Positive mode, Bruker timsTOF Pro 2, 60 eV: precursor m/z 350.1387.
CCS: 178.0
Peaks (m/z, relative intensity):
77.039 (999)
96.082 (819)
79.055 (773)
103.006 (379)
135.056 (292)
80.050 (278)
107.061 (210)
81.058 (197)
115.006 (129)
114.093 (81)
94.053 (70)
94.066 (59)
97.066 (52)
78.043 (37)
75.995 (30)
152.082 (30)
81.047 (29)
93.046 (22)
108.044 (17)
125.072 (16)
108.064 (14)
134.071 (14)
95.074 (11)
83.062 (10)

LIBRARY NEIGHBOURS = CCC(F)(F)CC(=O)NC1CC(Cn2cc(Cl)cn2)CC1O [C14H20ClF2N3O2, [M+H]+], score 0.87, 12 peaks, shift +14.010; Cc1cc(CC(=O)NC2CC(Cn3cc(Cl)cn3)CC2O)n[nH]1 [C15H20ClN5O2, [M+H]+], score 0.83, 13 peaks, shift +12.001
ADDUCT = [M+H]+
FORMULA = C16H20ClN5O2
FRAGMENTS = 96.082 C6H10N+; 79.055 C6H7+; 77.039 C6H5+
RDBE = 9
SMILES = O=C(CCc1cncnc1)NC1CC(Cn2cc(Cl)cn2)CC1O
